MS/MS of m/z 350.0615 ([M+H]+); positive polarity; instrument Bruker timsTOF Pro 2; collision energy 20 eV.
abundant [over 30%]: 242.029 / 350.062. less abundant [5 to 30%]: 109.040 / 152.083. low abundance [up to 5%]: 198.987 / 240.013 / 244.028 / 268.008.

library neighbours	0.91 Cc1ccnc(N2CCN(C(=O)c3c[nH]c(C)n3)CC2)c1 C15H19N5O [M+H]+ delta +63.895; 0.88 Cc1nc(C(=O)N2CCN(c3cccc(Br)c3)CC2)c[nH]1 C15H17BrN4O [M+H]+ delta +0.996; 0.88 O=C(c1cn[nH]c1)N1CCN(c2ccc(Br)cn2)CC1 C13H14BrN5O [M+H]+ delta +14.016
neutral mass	349.0538
formula	C14H16BrN5O
smiles	Cc1nc(C(=O)N2CCN(c3ccc(Br)cn3)CC2)c[nH]1
